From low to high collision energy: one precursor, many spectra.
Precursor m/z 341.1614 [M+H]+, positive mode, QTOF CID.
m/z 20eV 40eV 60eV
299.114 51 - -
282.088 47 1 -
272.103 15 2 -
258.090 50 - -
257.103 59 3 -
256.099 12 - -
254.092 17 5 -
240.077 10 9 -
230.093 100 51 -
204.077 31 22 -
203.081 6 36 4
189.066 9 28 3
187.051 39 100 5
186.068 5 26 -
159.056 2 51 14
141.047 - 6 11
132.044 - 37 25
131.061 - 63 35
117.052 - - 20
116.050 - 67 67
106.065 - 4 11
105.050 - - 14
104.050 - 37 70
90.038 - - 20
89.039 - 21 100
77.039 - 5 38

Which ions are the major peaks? 299.114 C15H15N4O3+, 282.088 C15H12N3O3+, 257.103 C13H13N4O2+, 230.093 C12H12N3O2+, 204.077 C10H10N3O2+, 203.081 C11H11N2O2+, 189.066 C10H9N2O2+, 187.051 C10H7N2O2+
What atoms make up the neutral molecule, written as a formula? C18H20N4O3
Propose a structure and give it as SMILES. Cc1noc(C)c1NC(=O)c1cc(C2CC2)nc2onc(C(C)C)c12
